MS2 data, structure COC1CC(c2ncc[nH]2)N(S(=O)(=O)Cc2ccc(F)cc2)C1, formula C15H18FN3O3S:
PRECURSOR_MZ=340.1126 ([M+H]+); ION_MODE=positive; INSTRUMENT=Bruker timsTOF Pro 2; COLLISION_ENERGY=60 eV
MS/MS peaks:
(83.0291;0.111)  (95.0605;0.036) [C5H7N2+]  (109.0450;1.000) [C7H6F+]
